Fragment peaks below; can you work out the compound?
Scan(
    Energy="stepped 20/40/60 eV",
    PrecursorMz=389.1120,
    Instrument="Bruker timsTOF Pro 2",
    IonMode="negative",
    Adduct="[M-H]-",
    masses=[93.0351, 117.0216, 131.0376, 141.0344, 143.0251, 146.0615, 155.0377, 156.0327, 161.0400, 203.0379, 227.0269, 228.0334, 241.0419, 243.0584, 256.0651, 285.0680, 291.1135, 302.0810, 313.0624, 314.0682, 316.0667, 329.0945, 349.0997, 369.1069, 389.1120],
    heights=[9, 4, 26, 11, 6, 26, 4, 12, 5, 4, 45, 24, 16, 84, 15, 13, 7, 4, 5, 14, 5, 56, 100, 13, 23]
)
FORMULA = C20H17F3N2O3
SMILES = COc1cc(CNC(=O)C2Cc3ccccc3OC2C(F)(F)F)ccc1C#N
